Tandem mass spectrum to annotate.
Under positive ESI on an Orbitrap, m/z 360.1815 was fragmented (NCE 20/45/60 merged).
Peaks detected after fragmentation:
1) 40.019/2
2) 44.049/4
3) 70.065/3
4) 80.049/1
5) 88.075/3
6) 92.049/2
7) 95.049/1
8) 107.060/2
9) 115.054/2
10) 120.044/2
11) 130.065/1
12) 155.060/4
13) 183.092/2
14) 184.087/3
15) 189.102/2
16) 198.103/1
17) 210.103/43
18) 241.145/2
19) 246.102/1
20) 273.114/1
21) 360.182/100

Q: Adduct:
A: [M+H]+
Q: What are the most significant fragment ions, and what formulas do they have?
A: 210.103 C13H12N3+; 155.060 C10H7N2+; 44.049 C2H6N+
Q: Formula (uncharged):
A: C21H21N5O
Q: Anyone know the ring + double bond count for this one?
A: 14
Q: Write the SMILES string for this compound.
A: O=C(Cc1cccnc1)N(C)C1CN(c2ccc(-c3ccccc3)nn2)C1
